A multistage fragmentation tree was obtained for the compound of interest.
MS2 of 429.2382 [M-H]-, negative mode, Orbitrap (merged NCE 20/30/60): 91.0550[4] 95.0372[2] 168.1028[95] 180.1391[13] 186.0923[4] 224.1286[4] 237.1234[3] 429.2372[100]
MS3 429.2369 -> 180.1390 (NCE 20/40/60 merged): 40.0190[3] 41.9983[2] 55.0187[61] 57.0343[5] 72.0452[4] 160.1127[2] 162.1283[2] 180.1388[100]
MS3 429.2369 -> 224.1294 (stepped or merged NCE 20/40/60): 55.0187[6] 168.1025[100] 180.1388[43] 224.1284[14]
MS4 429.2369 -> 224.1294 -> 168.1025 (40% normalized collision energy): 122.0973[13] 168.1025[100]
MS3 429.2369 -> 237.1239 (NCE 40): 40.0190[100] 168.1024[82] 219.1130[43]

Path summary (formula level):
C24H33N2O5- -(C13H15NO4)-> C11H18NO-
C24H33N2O5- -(C12H15NO2)-> C12H18NO3- -(C3H4O)-> C9H14NO2-
C24H33N2O5- -(C12H16O2)-> C12H17N2O3-
Which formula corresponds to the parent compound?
C24H34N2O5
Q: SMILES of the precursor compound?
CCOC(=O)C(CCc1ccccc1)NC(C)C(=O)N1C(C(=O)O)CC2CCCCC21
Identity:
trandolapril
